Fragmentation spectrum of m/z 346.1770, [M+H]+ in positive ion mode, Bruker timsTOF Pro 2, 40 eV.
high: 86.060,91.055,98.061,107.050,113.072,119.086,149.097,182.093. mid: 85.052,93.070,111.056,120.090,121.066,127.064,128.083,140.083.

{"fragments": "119.086 C9H11+, 107.050 C7H7O+, 91.055 C7H7+", "formula": "C18H23N3O4", "rdbe": "9", "smiles": "Cc1nc(C2CN(C(=O)COc3cccc(C(C)C)c3)CCO2)no1"}
